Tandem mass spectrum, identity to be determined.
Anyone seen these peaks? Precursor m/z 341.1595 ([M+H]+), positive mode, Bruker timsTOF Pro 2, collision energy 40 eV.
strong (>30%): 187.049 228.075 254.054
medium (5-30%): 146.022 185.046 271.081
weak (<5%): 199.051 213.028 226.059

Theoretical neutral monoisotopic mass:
340.1511
Label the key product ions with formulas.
271.081 C11H10F3N4O+, 254.054 C11H7F3N3O+, 228.075 C10H9F3N3+
Formula:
C16H19F3N4O
Unsaturation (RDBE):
8
Please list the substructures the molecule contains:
amide; pyridine; pyrazole; trifluoromethyl
Structure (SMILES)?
CCC(C)(C)NC(=O)c1cnn(-c2ccc(C(F)(F)F)cn2)c1C
